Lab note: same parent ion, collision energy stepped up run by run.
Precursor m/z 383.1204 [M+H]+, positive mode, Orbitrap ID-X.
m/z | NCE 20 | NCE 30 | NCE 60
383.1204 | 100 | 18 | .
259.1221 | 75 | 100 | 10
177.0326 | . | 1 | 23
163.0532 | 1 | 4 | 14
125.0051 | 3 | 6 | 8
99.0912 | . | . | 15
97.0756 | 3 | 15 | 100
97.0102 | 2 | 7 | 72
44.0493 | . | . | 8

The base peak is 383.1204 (C16H23N4O3S2+) when the collision energy is low and 97.0756 (C5H9N2+) when it is high.
Assigned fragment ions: 259.1221 C10H19N4O2S+, 163.0532 C5H11N2O2S+, 99.0912 C5H11N2+, 97.0756 C5H9N2+, 97.0102 C5H5S+
So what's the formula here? C16H22N4O3S2
Molecular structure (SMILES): Cc1nc(S(=O)(=O)N2CCCN(C(=O)Cc3cccs3)CC2)cn1C
